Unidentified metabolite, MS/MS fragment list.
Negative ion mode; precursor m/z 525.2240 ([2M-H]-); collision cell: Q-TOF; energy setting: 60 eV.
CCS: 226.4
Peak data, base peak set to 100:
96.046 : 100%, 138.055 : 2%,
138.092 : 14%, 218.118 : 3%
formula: C14H17NO4
groups: carboxylic acid; amide; furan
smiles: O=C(CC1CC=CCC1)NCc1ccc(C(=O)O)o1
